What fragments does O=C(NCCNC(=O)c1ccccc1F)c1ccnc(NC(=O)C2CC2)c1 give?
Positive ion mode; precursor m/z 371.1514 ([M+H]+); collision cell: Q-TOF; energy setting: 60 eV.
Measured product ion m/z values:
74.016:2.6
75.023:4.6 C6H3+
93.045:7.5
95.030:30.7 C6H4F+
121.041:8.8
123.025:100.0 C7H4FO+
136.088:4.8
138.067:5.9
164.083:9.1
165.084:4.9 C9H10FN2+
166.067:7.7 C9H9FNO+
200.052:2.9
CCS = 193.4
